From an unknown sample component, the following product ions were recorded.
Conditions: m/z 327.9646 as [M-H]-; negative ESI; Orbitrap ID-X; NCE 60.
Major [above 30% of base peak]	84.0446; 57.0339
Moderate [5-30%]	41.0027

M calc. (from [M-H]-): 327.9646 + 1.0073 = 328.9719 Da
The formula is C12H12BrNO3S (-0.8 ppm, RDBE 7).
The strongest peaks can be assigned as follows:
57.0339 C3H5O-, loss of C9H6BrNO2S
41.0027 C2HO-, loss of C10H10BrNO2S
Chemical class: Organic acids and derivatives > Carboxylic acids and derivatives > Amino acids, peptides, and analogues
The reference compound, c1ccc(Br)cc1C1SCC(C(=O)O)N1C(C)=O, has the formula C12H12BrNO3S.
